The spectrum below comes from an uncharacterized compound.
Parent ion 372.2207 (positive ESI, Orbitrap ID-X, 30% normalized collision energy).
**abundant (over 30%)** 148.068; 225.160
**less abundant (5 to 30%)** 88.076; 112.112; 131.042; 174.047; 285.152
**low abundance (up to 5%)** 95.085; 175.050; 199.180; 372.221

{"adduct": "[M+H]+", "neutral_mass": "371.2133", "precursor_ion": "C17H28F2N5O2+", "fragments": "285.152 C13H19F2N4O+; 225.160 C12H21N2O2+; 174.047 C6H6F2N3O+; 148.068 C5H8F2N3+; 88.076 C4H10NO+", "neutral_losses": "C4H9NO (morpholine) to 285.152", "formula": "C17H27F2N5O2", "smiles": "O=C(NCc1nccn1C(F)F)NCC1(N2CCOCC2)CCCCC1"}
